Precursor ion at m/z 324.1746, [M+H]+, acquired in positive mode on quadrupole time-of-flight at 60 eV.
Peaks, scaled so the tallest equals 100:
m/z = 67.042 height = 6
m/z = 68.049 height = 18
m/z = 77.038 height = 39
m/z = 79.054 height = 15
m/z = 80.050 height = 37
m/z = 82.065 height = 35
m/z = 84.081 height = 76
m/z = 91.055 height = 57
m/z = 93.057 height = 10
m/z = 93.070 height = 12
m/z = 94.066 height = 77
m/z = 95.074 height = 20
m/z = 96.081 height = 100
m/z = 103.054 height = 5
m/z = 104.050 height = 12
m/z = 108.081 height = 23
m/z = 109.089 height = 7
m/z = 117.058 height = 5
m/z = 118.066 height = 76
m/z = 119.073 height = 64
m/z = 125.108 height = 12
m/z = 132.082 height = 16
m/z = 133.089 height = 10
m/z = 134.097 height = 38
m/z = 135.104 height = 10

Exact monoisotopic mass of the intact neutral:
323.1667
What's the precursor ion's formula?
C16H26N3O2S+
Which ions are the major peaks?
119.073 C8H9N+, 118.066 C8H8N+, 96.081 C6H10N+, 94.066 C6H8N+, 84.081 C5H10N+
m/z 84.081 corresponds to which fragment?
C5H10N+
Which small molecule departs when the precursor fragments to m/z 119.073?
C8H17N2O2S
What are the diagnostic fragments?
84.081 = tetrahydropyridinium (piperidine type), 77.038 = phenyl
Which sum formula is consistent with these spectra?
C16H25N3O2S
How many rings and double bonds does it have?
6
Which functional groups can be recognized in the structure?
secondary amine; aniline nitrogen; sulfonamide; benzene ring; piperidine; pyrrolidine
Structure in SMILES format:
Cc1ccc(S(=O)(=O)N2CCCC3CNCC32)cc1N(C)C
